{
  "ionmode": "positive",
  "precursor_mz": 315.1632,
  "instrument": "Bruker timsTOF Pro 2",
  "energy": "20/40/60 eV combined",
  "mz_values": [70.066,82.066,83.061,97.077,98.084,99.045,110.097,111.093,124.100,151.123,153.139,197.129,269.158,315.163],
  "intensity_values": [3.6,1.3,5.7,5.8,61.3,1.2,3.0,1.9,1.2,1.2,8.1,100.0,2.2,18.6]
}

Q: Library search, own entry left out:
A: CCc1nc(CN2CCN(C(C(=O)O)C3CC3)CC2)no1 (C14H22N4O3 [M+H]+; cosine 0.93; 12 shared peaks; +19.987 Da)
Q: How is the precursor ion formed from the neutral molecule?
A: [M+H]+
Q: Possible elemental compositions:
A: C16H24ClFN2O (-0.6 ppm), C14H20F2N4O2 (+1.6 ppm), C18H28Cl2 (-2.8 ppm), C12H25F2N2O3P (-3.7 ppm); 33 CHNOPSFCl formulas within 10 ppm
Q: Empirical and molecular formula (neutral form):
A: C14H20F2N4O2
Q: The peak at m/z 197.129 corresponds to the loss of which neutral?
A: C4H4F2N2
Q: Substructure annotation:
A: carboxylic acid, tertiary amine, piperazine, imidazole
Q: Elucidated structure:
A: O=C(O)C(C1CC1)N1CCN(Cc2nccn2C(F)F)CC1
